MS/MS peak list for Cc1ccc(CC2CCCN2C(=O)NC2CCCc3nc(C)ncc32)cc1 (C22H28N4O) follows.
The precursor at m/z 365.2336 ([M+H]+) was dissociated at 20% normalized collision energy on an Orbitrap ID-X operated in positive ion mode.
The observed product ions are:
dominant [> 30 %]: [147.0912 [C9H11N2+], 365.2330 [C22H29N4O+]]
intermediate [5–30 %]: [176.1429 [C12H18N+], 190.0970 [C10H12N3O+], 219.1489 [C13H19N2O+]]
minor [≤ 5 %]: [202.1218 [C13H16NO+]]
